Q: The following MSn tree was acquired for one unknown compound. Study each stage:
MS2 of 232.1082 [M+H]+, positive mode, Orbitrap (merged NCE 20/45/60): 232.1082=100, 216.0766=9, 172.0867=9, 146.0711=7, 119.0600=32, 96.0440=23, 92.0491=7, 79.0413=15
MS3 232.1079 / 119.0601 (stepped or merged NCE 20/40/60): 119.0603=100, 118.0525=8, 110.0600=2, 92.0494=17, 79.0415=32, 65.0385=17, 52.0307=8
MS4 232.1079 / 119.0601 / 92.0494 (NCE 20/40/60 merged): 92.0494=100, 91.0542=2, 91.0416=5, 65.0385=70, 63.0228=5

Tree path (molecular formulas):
C12H14N3O2+, minus C5H7NO2 gives C7H7N2+, minus CHN gives C6H6N+
{"formula": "C12H13N3O2", "smiles": "n1c(C(=O)O)cc(C(C)C)n1-c1ccncc1"}
